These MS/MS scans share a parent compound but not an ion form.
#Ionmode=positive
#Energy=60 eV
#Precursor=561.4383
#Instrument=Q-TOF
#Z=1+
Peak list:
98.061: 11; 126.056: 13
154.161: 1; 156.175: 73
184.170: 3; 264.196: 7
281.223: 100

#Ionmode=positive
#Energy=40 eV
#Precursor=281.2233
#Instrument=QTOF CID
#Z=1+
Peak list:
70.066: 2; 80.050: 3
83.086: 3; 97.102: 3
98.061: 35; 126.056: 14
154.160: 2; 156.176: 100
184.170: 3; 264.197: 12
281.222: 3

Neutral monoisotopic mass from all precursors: 280.2155 from 561.4383 as [2M+H]+; 280.2160 from 281.2233 as [M+H]+.
- From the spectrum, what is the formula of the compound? C16H28N2O2
- Which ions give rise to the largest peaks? from the [M+H]+ precursor, 264.197 C16H26NO2+; 156.176 C10H22N+; 126.056 C6H8NO2+; 98.061 C5H8NO+; 80.050 C5H6N+
- Best-matching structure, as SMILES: N1CCC(C(=O)N2CCCC(CC)(CC)CC2)CC1=O
